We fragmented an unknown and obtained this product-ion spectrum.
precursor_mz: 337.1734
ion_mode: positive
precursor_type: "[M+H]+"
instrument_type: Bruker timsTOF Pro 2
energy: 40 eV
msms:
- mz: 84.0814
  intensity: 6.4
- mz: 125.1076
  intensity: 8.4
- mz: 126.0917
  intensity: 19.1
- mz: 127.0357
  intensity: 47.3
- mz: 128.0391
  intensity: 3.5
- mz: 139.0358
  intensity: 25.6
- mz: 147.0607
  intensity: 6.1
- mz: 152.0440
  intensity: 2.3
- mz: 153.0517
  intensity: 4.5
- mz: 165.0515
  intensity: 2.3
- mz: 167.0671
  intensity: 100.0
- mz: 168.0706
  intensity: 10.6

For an [M+H]+ ion, the uncharged species has mass 337.1734 - 1.0073 = 336.1661 Da.
The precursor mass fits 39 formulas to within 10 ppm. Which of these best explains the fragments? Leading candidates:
C11H22F2N8S +1.5 ppm, 80%
C18H22F2N2O2 +3.5 ppm, 96%
C13H20F4N6 -7.2 ppm, 80%
C11H19F3N8O +8.1 ppm, 88%
C23H22F2 -8.4 ppm, 80%
Since C18H22F2N2O2 explains more fragment intensity than any rival, it was chosen (+3.5 ppm, RDBE 8).
Peak-by-peak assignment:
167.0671 C10H9F2+, loss of C8H14N2O2
139.0358 C8H5F2+, loss of C10H18N2O2
127.0357 C7H5F2+, loss of C11H18N2O2
126.0917 C7H12NO+, loss of C11H11F2NO
125.1076 C7H13N2+, loss of C11H10F2O2
Fragment-to-structure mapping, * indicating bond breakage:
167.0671 *C1(c2ccc(F)cc2F)CCC1
126.0917 *C1CCC(=O)NC1(C)C
Record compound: 1-(2,4-difluorophenyl)-N-(2,2-dimethyl-6-oxopiperidin-3-yl)cyclobutane-1-carboxamide [C18H22F2N2O2] CC1(C)NC(=O)CCC1NC(=O)C1(c2ccc(F)cc2F)CCC1
